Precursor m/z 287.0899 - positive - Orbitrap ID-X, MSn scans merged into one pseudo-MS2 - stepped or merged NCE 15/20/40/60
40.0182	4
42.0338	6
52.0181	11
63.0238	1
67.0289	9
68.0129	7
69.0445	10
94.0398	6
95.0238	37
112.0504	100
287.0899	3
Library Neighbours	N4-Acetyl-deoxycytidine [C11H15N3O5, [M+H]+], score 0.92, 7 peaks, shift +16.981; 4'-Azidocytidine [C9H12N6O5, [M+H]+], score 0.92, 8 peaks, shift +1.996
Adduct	[M+H]+
Neutral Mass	286.0826
Formula	C9H11FN6O4
Groups	alcohol, pyrimidine
Name	Azvudine
Smiles	[N-]=[N+]=NC1(CO)OC(n2ccc(N)nc2=O)C(F)C1O
